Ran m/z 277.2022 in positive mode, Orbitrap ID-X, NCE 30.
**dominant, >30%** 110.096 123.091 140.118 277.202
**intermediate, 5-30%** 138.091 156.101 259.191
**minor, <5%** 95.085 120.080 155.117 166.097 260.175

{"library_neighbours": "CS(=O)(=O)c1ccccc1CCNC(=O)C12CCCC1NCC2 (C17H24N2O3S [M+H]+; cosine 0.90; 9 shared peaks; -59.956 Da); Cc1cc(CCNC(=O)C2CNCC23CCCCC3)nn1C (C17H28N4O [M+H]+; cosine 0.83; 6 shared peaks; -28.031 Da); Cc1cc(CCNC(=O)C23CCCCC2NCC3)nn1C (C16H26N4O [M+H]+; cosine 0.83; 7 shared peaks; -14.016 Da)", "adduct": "[M+H]+", "neutral_mass": "276.1950", "candidate_formulas": "C15H24N4O (-0.3 ppm), C15H32S2 (+1.4 ppm), C12H25FN4O2 (-4.5 ppm), C14H28O5 (+4.5 ppm)", "formula": "C15H24N4O", "rdbe": "6", "smiles": "Cc1cc(CCNC(=O)C23CCCC2NCC3)nn1C"}
